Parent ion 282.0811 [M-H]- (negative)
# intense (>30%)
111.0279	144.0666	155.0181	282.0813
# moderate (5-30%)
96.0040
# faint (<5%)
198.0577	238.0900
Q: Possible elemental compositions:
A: C13H15ClFN3O (-1.4 ppm), C13H17NO4S (+1.9 ppm), C11H14FN5OS (-6.8 ppm), C11H20ClFNO2P (-7.2 ppm); 27 CHNOPSFCl formulas within 10 ppm
Q: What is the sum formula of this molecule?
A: C13H17NO4S
Q: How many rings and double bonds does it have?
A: 6
Q: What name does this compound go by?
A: 2-{4-[2-(thiophen-2-yl)propanoyl]morpholin-2-yl}acetic acid
Q: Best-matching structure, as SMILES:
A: CC(C(=O)N1CCOC(CC(=O)O)C1)c1cccs1
Q: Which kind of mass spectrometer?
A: Bruker timsTOF Pro 2
Q: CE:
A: 20/40/60 eV combined
Q: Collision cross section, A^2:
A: 166.2
